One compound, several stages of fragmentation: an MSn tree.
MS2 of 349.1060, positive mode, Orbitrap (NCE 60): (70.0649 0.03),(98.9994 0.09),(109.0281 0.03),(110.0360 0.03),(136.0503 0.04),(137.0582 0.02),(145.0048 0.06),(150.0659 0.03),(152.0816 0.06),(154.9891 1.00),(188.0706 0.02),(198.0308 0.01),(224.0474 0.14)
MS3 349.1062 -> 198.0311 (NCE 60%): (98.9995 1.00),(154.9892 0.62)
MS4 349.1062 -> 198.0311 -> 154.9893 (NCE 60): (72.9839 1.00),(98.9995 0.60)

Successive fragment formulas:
C16H18ClN4O3+ -(C7H9N3O)-> C9H9ClNO2+ -(C2H5N)-> C7H4ClO2+
Adduct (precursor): [M+H]+. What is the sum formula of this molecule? C16H17ClN4O3. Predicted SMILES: COc1cc(N2CCN(C(=O)c3cc(O)ccc3Cl)CC2)ncn1.
